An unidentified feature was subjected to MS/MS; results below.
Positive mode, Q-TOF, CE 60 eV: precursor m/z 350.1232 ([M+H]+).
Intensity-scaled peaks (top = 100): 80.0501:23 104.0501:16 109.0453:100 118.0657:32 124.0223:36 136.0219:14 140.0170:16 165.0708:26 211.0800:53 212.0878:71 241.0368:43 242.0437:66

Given [M+H]+, one obtains M = 350.1232 - 1.0073 = 349.1159 Da.
The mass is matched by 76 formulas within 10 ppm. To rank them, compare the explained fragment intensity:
C11H20FN7OS2 +1.3 ppm, 100%
C18H20FNO3S +3.2 ppm, 100%
C16H22F3NS2 +3.9 ppm, 97%
C12H22F3NO5S -3.3 ppm, 91%
C10H16FN7O6 +3.8 ppm, 91%
Explained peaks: C18H20FNO3S ties C11H20FN7OS2. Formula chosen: C18H20FNO3S (+3.2 ppm, RDBE 9).
The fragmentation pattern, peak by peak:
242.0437 C14H9FNS+, loss of C4H12O3
165.0708 C10H10FO+, loss of C8H11NO2S
140.0170 C6H6NOS+, loss of C12H15FO2
136.0219 C7H6NS+, loss of C11H15FO3
109.0453 C7H6F+, loss of C11H15NO3S; fluorobenzyl
These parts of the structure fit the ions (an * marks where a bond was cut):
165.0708 *CCOC(C*)c1cccc(F)c1
109.0453 *C(*)c1cccc(F)c1
Identified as 4-[2-(ethanesulfonyl)phenyl]-2-(3-fluorophenyl)morpholine (C18H20FNO3S); SMILES: CCS(=O)(=O)c1ccccc1N1CCOC(c2cccc(F)c2)C1
